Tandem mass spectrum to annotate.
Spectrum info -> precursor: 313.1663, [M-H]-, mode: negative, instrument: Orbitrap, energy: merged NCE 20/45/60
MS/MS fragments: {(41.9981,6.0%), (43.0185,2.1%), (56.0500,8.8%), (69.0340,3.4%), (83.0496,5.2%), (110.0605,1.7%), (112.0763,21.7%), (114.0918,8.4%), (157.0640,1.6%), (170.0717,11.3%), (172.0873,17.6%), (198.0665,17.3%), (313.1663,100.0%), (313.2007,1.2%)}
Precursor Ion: C17H21N4O2-
Formula: C17H22N4O2
Groups: alcohol; urea; benzene ring; piperidine; imidazole
Smiles: Cn1ccnc1-c1cccc(NC(=O)N2CCCC(CO)C2)c1
